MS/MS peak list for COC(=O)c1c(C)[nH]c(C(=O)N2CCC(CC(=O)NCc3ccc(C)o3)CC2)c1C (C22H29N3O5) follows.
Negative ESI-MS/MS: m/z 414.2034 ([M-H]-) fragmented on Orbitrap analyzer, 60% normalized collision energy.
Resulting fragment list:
41.998 (36, CNO-), 81.034 (22, C5H5O-), 93.034 (15, C6H5O-), 110.060 (36, C6H8NO-), 124.076 (10, C7H10NO-), 141.102 (100, C7H13N2O-), 152.071 (58, C8H10NO2-), 167.118 (10, C9H15N2O-), 177.066 (9, C9H9N2O2-), 195.076 (62, C9H11N2O3-), 221.092 (23, C11H13N2O3-), 235.144 (54, C13H19N2O2-)
